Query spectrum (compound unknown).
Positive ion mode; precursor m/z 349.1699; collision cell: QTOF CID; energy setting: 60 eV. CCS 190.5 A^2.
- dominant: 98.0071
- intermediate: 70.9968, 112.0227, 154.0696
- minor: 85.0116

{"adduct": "[M+H]+", "formula": "C17H24N4O2S", "groups": "amide; tertiary amine; piperazine; thiazole", "name": "1-[(2-tert-butyl-1,3-thiazol-4-yl)methyl]-4-(3-methyl-1,2-oxazole-5-carbonyl)piperazine", "smiles": "Cc1cc(C(=O)N2CCN(Cc3csc(C(C)(C)C)n3)CC2)on1"}
